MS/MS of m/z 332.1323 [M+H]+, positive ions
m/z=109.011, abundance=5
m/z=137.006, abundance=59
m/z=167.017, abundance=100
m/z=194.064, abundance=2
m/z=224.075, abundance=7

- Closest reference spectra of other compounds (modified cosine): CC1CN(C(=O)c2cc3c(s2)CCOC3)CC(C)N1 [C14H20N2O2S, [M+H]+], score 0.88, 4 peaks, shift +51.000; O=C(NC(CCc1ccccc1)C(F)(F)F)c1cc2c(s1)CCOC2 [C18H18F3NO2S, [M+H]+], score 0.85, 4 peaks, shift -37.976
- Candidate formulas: C12H27Cl2N3OS (-0.5 ppm), C18H21NO3S (+2.4 ppm), C13H28Cl2NO2P (+4.7 ppm), C12H26ClNO5S (+9.1 ppm), C14H25Cl2F2NO (-9.4 ppm); 54 CHNOPSFCl formulas within 10 ppm
- Which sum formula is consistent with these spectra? C18H21NO3S
- Give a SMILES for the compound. c1ccc(C)cc1OC(C)CNC(=O)c1cc2c(s1)CCOC2
- Which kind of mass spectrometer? Bruker timsTOF Pro 2
- Energy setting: 40 eV
- CCS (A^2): 185.6
